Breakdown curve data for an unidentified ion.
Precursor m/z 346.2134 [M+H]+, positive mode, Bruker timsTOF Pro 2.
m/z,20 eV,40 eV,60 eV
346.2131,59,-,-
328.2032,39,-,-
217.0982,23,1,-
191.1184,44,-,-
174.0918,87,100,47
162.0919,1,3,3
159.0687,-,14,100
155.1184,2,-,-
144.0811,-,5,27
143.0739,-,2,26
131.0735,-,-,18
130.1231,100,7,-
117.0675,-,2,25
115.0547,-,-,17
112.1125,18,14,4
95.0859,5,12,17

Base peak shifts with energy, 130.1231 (C7H16NO+) first, then 159.0687 (C10H9NO+) at the top of the ramp.
1. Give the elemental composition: C19H27N3O3
2. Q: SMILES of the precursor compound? c12cccc(OC)c1c(CCNC(=O)NCC1CCCCC1O)c[nH]2
